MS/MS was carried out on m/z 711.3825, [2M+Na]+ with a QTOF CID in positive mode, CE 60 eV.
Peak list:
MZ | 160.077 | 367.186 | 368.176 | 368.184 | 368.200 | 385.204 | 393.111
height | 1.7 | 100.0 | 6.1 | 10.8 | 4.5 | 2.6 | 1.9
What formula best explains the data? C17H24N6O2
Write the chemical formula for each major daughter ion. 367.186 C17H24N6NaO2+
Give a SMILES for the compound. CCCn1nc(C(=O)NC(C)c2nnc3n2CCCCC3)ccc1=O
